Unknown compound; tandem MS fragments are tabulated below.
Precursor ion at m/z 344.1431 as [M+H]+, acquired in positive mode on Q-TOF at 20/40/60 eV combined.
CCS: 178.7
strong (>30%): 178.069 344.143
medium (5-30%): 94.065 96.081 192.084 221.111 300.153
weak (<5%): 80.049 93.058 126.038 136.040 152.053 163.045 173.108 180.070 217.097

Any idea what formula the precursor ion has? C18H22N3O2S+. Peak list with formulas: 300.153 C17H22N3S+; 221.111 C12H17N2S+; 192.084 C11H14NS+; 178.069 C10H12NS+; 96.081 C6H10N+. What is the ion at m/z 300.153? C17H22N3S+. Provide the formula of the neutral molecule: C18H21N3O2S. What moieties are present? carboxylic acid; tertiary amine; pyridine; piperidine; thiazole. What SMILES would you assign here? O=C(O)c1cccnc1CN1CCC(c2nc3c(s2)CCC3)CC1.
